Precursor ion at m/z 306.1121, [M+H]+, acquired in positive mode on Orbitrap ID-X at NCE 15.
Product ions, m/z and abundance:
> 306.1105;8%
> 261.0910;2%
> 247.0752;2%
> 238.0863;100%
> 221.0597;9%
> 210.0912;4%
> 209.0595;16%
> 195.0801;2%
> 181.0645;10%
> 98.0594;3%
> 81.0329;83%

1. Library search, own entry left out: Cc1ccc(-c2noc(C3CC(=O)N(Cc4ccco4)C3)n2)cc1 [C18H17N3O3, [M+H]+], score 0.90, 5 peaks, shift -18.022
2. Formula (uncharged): C19H15NO3
3. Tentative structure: O=C(Cc1coc2ccc3ccccc3c12)NCc1ccco1
